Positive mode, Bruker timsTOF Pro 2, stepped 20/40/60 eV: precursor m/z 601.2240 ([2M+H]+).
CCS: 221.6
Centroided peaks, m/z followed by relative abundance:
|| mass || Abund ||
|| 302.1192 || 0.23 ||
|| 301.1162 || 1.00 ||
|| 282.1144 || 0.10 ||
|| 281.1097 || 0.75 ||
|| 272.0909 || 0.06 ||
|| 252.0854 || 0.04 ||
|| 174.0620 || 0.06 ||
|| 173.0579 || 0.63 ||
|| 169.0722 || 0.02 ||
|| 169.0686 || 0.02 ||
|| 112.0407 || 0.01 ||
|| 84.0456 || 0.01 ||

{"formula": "C14H15F3N2O2", "fragments": "301.1162 C14H16F3N2O2+; 281.1097 C14H15F2N2O2+", "smiles": "Cc1cc(C(F)(F)F)ccc1CNC(=O)C1CNC(=O)C1"}
